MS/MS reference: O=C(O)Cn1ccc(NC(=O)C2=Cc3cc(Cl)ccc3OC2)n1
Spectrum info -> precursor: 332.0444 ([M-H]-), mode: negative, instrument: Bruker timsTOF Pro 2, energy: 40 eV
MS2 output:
abundant (> 30 %): [121.040,126.995 [C6H4ClO-],148.051 [C7H6N3O-],165.011 [C9H6ClO-]]
less abundant (5–30 %): [94.029 [C5H4NO-],94.040 [C4H4N3-],119.024 [C6H3N2O-],129.034 [C9H5O-],137.016 [C8H6Cl-],150.996 [C8H4ClO-],190.007 [C10H5ClNO-],193.005 [C10H6ClO2-],208.017 [C10H7ClNO2-],217.007,218.037,243.031 [C13H8ClN2O-]]
low abundance (≤ 5 %): [108.019 [C4H2N3O-],160.052 [C8H6N3O-],216.022,233.011]
Collision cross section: 187.3
